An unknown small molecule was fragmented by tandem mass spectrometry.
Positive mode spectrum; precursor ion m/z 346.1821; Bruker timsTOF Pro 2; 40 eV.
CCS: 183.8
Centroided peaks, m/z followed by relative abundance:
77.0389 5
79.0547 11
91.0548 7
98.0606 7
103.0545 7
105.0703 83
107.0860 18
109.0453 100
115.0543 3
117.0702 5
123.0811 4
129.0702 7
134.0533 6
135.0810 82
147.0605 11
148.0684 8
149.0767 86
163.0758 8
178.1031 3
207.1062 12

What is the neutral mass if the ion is [M+H]+? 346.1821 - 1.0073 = 345.1748 Da.
Elemental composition C20H24FNO3 (+2.3 ppm, RDBE 9), picked from 41 formulas within 10 ppm.
Subformula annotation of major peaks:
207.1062 C12H14FNO+, loss of C8H11O2
163.0758 C10H11O2+, loss of C10H14FNO
149.0767 C10H10F+, loss of C10H15NO3
148.0684 C10H9F+, loss of C10H16NO3
147.0605 C10H8F+, loss of C10H17NO3
109.0453 C7H6F+, loss of C13H19NO3; fluorobenzyl
107.0860 C8H11+, loss of C12H14FNO3
105.0703 C8H9+, loss of C12H16FNO3
79.0547 C6H7+, loss of C14H18FNO3
Structural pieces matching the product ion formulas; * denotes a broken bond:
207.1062 *CC(=O)NCC(C*)Cc1ccc(F)cc1
163.0758 *C(=O)COc1cc(C)cc(C)c1
149.0767 *CC(C*)Cc1ccc(F)cc1
148.0684 *CC(C*)Cc1ccc(F)cc1
Output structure Cc1cc(C)cc(OCC(=O)NCC(CO)Cc2ccc(F)cc2)c1, formula C20H24FNO3.
